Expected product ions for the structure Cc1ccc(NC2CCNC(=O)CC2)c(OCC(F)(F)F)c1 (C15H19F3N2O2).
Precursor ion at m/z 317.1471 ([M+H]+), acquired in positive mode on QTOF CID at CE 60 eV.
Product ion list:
77.040:33%
79.055:18%
94.066:28%
106.066:58%
112.076:24%
118.066:21%
122.061:43%
123.069:60%
132.081:25%
134.061:100%
144.082:65%
146.061:33%
146.097:19%
160.077:77%
161.083:40%
162.092:34%
